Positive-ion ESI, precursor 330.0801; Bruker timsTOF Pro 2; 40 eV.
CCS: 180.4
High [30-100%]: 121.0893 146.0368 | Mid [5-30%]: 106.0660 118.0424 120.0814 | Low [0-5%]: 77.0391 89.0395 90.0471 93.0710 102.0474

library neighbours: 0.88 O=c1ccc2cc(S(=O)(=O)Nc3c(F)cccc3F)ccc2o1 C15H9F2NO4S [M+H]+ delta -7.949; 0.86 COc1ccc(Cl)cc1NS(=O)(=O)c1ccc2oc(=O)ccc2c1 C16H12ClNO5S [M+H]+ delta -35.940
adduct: [M+H]+
formula: C17H15NO4S
precursor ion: C17H16NO4S+
rdbe: 11
smiles: Cc1cc(C)cc(NS(=O)(=O)c2ccc3oc(=O)ccc3c2)c1
